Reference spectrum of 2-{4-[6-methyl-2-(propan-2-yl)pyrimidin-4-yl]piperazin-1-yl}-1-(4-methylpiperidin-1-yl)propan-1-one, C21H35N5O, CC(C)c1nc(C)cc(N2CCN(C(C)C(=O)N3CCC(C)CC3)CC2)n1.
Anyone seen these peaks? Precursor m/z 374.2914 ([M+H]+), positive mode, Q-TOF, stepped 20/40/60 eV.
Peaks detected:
[374.292 1.00 | 247.192 0.40 | 206.164 0.05 C12H20N3+ | 204.150 0.44 | 178.135 0.59 | 164.119 0.15 | 152.119 0.05 | 151.120 0.05 C9H15N2+ | 137.105 0.04 C8H13N2+ | 136.098 0.10 C8H12N2+ | 135.090 0.04 C8H11N2+ | 96.081 0.04 C6H10N+]
CCS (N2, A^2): 205.5
